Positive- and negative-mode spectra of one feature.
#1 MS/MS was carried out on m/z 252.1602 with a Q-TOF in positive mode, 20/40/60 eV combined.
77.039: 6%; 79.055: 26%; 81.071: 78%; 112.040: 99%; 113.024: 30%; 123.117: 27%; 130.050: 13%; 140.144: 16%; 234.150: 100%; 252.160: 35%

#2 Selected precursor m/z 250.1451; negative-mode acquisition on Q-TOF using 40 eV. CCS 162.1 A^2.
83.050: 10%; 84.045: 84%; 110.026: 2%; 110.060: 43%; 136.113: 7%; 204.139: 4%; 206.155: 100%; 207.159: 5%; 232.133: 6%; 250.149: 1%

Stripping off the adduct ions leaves 251.1529 from 252.1602 as [M+H]+; 251.1524 from 250.1451 as [M-H]-.
{"formula": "C14H21NO3", "fragments": "from the [M-H]- precursor, 206.155 C13H20NO-, 136.113 C9H14N-, 110.060 C6H8NO-, 84.045 C4H6NO-, 83.050 C5H7O-", "smiles": "O=C(O)C1CC1C(=O)NC1CCCC(C2CC2)C1"}
